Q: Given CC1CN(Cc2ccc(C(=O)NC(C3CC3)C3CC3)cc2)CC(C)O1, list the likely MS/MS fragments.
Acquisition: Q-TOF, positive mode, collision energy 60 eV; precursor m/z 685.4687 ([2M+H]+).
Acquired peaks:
(68.0490, 5)
(91.0543, 83)
(95.0852, 4)
(105.0693, 10)
(110.0970, 89)
(114.0929, 16)
(117.0723, 4)
(119.0492, 7)
(129.0726, 3)
(131.0855, 4)
(133.1004, 5)
(200.1444, 100)
(210.1270, 15)
(211.1101, 5)
(228.1379, 59)
